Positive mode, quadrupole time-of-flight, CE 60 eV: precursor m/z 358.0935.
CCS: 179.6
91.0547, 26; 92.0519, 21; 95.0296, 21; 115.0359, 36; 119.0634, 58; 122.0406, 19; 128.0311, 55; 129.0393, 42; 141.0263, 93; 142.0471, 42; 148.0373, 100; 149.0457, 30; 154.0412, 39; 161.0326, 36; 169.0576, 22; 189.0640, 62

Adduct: [M+H]+
Formula: C16H15ClF3N3O
Fragments: 189.0640 C8H8F3N2+, 169.0576 C8H7F2N2+, 161.0326 C6H4F3N2+, 141.0263 C6H3F2N2+, 91.0547 C7H7+
Rdbe: 9
Smiles: Cc1ccc(Cl)cc1NC(=O)Cn1nc(C(F)(F)F)c2c1CCC2
Name: N-(5-chloro-2-methylphenyl)-2-[3-(trifluoromethyl)-1H,4H,5H,6H-cyclopenta[c]pyrazol-1-yl]acetamide
